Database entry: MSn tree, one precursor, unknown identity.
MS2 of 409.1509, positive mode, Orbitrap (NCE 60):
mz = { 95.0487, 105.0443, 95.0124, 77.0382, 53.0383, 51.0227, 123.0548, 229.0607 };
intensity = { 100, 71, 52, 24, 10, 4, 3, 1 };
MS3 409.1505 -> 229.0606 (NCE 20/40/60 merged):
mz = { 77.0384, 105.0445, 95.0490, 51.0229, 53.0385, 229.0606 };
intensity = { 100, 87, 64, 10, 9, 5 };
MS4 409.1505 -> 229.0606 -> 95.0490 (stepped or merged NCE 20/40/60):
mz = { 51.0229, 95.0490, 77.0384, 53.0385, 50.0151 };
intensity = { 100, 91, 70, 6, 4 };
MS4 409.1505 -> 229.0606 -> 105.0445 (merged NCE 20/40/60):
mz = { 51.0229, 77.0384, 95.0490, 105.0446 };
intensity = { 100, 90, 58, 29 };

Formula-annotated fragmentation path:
C21H21N4O5+ -(C9H12N2O2)-> C12H9N2O3+ -(C6H4O3)-> C6H5N2+
State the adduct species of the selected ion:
[M+H]+
What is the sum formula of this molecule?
C21H20N4O5
Structure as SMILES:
COc1cc(=O)n(-c2ccccc2)nc1C(=O)N1CCN(C(=O)c2ccco2)CC1
